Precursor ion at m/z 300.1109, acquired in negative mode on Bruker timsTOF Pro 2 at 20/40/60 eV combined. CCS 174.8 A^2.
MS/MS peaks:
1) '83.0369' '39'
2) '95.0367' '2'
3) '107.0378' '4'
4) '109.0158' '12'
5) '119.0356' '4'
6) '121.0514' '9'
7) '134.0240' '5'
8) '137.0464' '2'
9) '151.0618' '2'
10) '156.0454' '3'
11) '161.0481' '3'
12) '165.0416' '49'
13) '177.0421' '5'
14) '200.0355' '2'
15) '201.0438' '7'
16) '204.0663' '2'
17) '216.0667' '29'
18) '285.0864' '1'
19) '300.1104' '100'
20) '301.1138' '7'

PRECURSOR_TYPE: [M-H]-
Which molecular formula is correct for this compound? C14H15N5O3
Proposed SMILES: COc1ccc(N2CC(C(=O)Nc3nnc[nH]3)CC2=O)cc1
